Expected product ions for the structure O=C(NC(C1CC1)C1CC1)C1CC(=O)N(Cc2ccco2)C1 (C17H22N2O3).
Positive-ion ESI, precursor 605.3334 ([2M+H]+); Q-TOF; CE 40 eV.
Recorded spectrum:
67.0540, 8 (C5H7+); 81.0336, 40 (C5H5O+); 93.0706, 5 (C7H9+); 95.0860, 100 (C7H11+); 235.1434, 19 (C13H19N2O2+); 303.1709, 14 (C17H23N2O3+)
